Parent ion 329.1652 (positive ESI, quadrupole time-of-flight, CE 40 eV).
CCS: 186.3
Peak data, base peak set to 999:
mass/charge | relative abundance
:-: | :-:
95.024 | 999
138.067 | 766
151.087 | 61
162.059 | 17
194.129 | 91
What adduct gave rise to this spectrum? [M+H]+. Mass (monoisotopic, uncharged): 328.1569. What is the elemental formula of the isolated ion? C14H25N4O3S+. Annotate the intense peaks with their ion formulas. 194.129 C10H16N3O+, 151.087 C8H11N2O+, 138.067 C6H8N3O+, 95.024 C4H3N2O+. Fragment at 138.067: C6H8N3O+. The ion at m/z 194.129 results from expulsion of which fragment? C4H9NO2S. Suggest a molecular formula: C14H24N4O3S. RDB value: 5. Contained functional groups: amide, tertiary amine, pyrazole. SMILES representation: CC(C)(C)n1cc(C(=O)NCCN2CCS(=O)(=O)CC2)cn1.
